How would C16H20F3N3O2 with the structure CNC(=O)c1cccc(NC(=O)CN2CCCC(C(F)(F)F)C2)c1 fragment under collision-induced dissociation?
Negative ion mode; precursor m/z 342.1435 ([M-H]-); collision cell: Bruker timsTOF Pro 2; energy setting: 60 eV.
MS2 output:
strong [> 30 %]: 92.0509 [C6H6N-] 149.0720 [C8H9N2O-] | medium [5–30 %]: 118.0299 [C7H4NO-] 132.0458 [C8H6NO-] 189.0675 [C10H9N2O2-] | weak [≤ 5 %]: 142.0659 175.0502 [C9H7N2O2-]
CCS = 183.3
